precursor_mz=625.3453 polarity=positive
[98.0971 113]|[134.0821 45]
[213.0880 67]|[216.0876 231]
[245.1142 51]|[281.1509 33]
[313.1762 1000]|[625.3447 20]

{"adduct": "[2M+H]+", "neutral_mass": "312.1685", "formula": "C15H24N2O5", "fragments": "313.1762 C15H25N2O5+; 216.0876 C9H14NO5+; 98.0971 C6H12N+", "rdbe": "5", "smiles": "C1CCC(N2CC(C(=O)N(CCOC)CC(=O)O)CC2=O)C1", "instrument": "Bruker timsTOF Pro 2", "collision_energy": "stepped 20/40/60 eV", "ccs": "243.3"}
